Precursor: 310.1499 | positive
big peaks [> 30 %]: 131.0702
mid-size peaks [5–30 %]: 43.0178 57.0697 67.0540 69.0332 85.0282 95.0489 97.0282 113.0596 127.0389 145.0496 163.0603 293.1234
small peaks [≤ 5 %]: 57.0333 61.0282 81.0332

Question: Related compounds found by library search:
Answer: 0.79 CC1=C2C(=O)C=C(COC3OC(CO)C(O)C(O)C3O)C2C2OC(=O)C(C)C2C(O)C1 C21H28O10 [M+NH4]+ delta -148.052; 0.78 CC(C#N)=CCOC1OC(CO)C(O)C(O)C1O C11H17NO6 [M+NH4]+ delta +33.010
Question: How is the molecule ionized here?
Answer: [M+NH4]+
Question: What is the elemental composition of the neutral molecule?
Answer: C12H20O8
Question: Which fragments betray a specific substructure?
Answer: 57.0697 = butyl cation
Question: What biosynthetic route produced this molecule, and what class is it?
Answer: Terpenoids / Monoterpenoids / Secoiridoid monoterpenoids
Question: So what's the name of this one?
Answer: Pantoyl lactone glucoside
Question: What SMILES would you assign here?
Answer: CC1(C)COC(=O)C1OC1OC(CO)C(O)C(O)C1O
Question: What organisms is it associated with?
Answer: Lygodium japonicum
Question: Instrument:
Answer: Orbitrap ID-X
Question: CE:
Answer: merged NCE 15/20/60
